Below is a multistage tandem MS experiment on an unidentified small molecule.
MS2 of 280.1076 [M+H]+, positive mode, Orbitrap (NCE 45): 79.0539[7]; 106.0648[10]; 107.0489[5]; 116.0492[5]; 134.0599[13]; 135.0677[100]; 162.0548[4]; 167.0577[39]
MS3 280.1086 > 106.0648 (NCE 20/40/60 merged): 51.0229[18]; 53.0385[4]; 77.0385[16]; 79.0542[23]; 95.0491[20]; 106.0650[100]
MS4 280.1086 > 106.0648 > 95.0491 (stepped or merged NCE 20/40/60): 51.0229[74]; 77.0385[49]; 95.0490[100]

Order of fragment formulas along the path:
C16H14N3O2+ -(C9H6N2O2)-> C7H8N+
1. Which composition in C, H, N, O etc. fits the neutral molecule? C16H13N3O2
2. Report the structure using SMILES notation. O=c1cc(-c2nc(-c3ccccc3)no2)cc(C2CC2)[nH]1
